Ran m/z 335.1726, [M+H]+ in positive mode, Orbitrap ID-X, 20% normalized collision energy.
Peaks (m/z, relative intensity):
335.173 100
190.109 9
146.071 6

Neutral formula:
C17H18N8
What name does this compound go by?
2-[4-(9-ethyl-9H-purin-6-yl)piperazin-1-yl]pyridine-3-carbonitrile
Q: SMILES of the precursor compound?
C(#N)c1cccnc1N1CCN(c2ncnc3c2ncn3CC)CC1
